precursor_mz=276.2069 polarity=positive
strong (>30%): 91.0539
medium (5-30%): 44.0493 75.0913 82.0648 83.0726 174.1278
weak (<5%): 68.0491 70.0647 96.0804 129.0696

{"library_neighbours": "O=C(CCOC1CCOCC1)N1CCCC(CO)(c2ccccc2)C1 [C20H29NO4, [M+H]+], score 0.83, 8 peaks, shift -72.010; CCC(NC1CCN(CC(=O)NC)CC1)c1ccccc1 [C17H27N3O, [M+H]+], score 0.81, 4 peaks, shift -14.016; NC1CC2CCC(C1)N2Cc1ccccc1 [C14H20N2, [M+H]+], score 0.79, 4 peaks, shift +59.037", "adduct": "[M+H]+", "candidate_formulas": "C16H25N3O (-0.5 ppm), C13H26FN3O2 (-4.7 ppm)", "formula": "C16H25N3O", "smiles": "CN(C)N(C)C(=O)C1(Cc2ccccc2)CCCNC1", "instrument": "Orbitrap ID-X", "collision_energy": "60% (normalized)"}
